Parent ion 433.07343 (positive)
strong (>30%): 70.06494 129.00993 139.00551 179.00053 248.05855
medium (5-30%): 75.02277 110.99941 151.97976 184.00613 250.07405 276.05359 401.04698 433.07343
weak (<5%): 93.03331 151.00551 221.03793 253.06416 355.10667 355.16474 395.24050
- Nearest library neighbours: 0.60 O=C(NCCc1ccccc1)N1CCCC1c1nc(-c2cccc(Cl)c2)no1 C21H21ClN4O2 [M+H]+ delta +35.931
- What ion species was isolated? [M+H]+
- Possible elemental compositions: C19H17ClN4O4S (+0.6 ppm), C10H16ClF6N6O2P (-0.8 ppm), C21H14F2O8 (+1.1 ppm), C14H20ClF3N4O2S2 (-1.6 ppm), C16H24Cl2F2N2OS2 (-3.2 ppm); 174 CHNOPSFCl formulas within 5 ppm
- Which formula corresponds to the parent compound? C19H17ClN4O4S
- Which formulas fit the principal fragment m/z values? 250.07405 C12H13ClN3O+; 248.05855 C12H11ClN3O+; 179.00053 C8H4ClN2O+; 151.97976 C6H2NO2S+; 70.06494 C4H8N+
- Do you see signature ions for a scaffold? 70.06494 = pyrrolinium (proline/pyrrolidine immonium)
- Functional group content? ester; methoxy; urea; benzene ring; pyrrolidine; thiophene; aryl chloride
- Connectivity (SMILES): COC(=O)c1sccc1NC(=O)N1CCCC1c1nc(-c2cccc(Cl)c2)no1
- Compound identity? METHYL 3-({2-[3-(3-CHLOROPHENYL)-1,2,4-OXADIAZOL-5-YL]PYRROLIDINE-1-CARBONYL}AMINO)THIOPHENE-2-CARBOXYLATE
- MS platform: Orbitrap ID-X, MSn scans merged into one pseudo-MS2
- Which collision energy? stepped or merged NCE 15/20/40/60
